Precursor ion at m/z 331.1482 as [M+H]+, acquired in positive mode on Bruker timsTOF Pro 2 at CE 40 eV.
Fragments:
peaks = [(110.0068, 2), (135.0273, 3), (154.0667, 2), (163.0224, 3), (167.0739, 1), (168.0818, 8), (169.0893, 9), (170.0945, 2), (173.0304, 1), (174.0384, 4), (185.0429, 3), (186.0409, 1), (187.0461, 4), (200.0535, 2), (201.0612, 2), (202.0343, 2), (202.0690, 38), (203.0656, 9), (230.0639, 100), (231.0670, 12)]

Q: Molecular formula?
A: C18H22N2O2S
Q: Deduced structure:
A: O=C(c1c(-n2cccc2)sc2c1CCCC2)N1CCC(O)CC1
